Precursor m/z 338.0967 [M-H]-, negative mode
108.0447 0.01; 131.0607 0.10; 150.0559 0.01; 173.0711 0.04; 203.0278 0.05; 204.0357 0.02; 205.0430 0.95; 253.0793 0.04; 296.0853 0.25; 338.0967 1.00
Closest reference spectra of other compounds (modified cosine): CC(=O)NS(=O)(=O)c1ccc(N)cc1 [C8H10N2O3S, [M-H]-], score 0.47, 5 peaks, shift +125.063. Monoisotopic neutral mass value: 339.1041. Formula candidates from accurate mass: C18H17N3O2S (-0.5 ppm), C9H19FN7O2PS (-0.8 ppm), C16H19FNO4P (+1.2 ppm), C16H11F2N7 (-1.2 ppm), C10H21N5O4S2 (+1.4 ppm); 36 CHNOPSFCl formulas within 5 ppm. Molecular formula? C18H17N3O2S. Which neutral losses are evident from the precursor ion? C2H2O (ketene) to 296.0853. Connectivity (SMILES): CC(=O)Nc1cccc(Oc2nc(C)nc3sc4c(c23)CCC4)c1. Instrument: Orbitrap ID-X. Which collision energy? merged NCE 20/45/60.
